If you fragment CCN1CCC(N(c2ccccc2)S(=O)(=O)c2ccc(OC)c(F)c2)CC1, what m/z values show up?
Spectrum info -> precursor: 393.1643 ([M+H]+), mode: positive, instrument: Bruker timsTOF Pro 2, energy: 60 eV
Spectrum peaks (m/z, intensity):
Dominant [over 30%]: 112.1125 [C7H14N+] / 96.0813 [C6H10N+]. Intermediate [5 to 30%]: 111.1046 [C7H13N+] / 110.0969 [C7H12N+] / 84.0812 [C5H10N+].
